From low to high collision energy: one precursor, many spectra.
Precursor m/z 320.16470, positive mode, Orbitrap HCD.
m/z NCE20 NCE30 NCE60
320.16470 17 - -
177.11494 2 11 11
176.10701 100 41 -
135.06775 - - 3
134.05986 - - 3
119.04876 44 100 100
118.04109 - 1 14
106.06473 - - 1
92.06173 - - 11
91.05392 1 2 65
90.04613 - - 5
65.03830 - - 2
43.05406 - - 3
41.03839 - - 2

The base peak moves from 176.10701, C11H14NO+, at the lowest energy to 119.04876, C8H7O+, at the highest.
- Which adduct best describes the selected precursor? [M+H]+
- Annotate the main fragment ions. 177.11494 C11H15NO+; 176.10701 C11H14NO+; 119.04876 C8H7O+; 118.04109 C8H6O+; 92.06173 C7H8+; 91.05392 C7H7+
- Provide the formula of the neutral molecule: C21H21NO2
- Enter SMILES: CCCNC(=O)c1cccc(COc2ccc3ccccc3c2)c1
